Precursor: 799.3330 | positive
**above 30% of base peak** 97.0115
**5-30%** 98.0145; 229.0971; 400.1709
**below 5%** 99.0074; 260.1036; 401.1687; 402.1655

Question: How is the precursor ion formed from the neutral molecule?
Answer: [2M+H]+
Question: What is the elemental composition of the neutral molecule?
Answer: C21H25N3O3S
Question: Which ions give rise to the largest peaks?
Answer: 229.0971 C13H13N2O2+, 97.0115 C5H5S+
Question: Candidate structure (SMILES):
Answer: COCCN(Cc1cccs1)C(=O)c1nn(CC(C)C)c(=O)c2ccccc12
Question: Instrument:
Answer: Bruker timsTOF Pro 2
Question: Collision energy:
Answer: 60 eV
Question: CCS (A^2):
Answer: 275.2
